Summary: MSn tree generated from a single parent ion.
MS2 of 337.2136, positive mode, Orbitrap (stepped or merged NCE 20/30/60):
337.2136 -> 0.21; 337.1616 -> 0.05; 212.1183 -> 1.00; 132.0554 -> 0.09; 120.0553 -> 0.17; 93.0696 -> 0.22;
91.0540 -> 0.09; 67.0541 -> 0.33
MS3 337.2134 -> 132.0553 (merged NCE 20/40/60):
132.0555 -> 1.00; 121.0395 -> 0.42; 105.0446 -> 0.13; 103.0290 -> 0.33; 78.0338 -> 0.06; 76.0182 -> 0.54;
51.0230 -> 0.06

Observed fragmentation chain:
C19H25N6+ -(C12H19N3)-> C7H6N3+
ADDUCT: [M+H]+
FORMULA: C19H24N6
SMILES: CC(C)(C)c1cn(C2CC3CCC(C2)N3c2cccc(C#N)n2)nn1
